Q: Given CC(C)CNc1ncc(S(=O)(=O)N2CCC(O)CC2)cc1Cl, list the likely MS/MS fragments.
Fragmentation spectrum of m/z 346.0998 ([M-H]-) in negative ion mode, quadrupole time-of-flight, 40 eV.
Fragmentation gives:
133.022 59 C4H7NO2S-
228.142 156
228.151 349
262.043 999 C9H13ClN3O2S-
275.026 76 C10H12ClN2O3S-
292.112 71 C14H18N3O2S-
346.100 999 C14H21ClN3O3S-
Collision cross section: 184.4
